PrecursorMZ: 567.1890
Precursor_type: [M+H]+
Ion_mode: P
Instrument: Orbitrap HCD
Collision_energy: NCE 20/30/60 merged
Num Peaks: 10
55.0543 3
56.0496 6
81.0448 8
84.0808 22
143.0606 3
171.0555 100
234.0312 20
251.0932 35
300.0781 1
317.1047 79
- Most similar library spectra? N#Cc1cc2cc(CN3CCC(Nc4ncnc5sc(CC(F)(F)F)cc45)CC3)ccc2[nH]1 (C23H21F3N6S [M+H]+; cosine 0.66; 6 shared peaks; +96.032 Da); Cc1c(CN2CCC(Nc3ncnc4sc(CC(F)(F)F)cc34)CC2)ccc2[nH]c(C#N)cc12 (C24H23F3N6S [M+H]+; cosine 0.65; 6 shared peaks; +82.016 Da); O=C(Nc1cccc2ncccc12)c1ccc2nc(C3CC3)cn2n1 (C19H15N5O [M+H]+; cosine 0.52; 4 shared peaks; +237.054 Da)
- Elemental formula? C27H25F3N8OS
- Proposed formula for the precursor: C27H26F3N8OS+
- Fragment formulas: 317.1047 C13H16F3N4S+, 251.0932 C14H11N4O+, 171.0555 C10H7N2O+
- Structure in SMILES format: c1c(CC(F)(F)F)sc2ncnc(NC3CCN(Cc4cc5cc(C#N)n(Cc6cn[nH]c6)c5cc4O)CC3)c12
